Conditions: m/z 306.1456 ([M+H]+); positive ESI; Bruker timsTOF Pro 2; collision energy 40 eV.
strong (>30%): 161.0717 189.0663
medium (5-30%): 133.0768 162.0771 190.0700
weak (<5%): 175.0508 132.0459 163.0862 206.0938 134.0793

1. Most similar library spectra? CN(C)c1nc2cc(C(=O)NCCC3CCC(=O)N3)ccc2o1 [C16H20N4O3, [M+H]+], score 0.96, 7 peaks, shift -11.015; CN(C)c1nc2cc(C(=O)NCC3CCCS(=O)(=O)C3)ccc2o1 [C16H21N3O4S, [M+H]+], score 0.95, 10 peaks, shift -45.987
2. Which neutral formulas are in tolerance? C12H20FN3O5 (-1.2 ppm), C15H19N3O4 (+2.5 ppm), C14H24ClNO4 (-3.5 ppm); 26 CHNOPSFCl formulas within 10 ppm
3. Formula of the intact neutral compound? C15H19N3O4
4. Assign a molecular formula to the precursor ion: C15H20N3O4+
5. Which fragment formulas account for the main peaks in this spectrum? 189.0663 C10H9N2O2+; 161.0717 C9H9N2O+; 133.0768 C8H9N2+
6. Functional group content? ester, amide, methoxy, benzene ring
7. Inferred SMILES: COC(=O)CCCNC(=O)c1ccc2oc(N(C)C)nc2c1
